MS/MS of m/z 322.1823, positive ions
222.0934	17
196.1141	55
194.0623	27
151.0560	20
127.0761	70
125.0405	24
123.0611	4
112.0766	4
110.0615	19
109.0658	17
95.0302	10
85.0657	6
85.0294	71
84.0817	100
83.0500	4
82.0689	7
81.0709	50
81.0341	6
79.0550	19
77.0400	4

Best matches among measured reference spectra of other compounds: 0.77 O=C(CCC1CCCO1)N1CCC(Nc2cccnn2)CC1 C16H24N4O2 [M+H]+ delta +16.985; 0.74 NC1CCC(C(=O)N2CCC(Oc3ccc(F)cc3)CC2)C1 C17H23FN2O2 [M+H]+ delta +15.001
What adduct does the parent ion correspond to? [M+H]+
Neutral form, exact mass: 321.1740
Formula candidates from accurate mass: C18H24FNO3 (+3.1 ppm), C18H27NO2S (-3.8 ppm), C13H22F3N5O (-8.2 ppm), C13H27N3O4S (+8.7 ppm); 21 CHNOPSFCl formulas within 10 ppm
So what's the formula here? C18H24FNO3
Key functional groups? amide, benzene ring, piperidine, aryl fluoride
Structure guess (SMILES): O=C(CCC1CCCO1)N1CCC(Oc2ccc(F)cc2)CC1
MS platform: Bruker timsTOF Pro 2
Collision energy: 40 eV
Collision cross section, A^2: 181.1
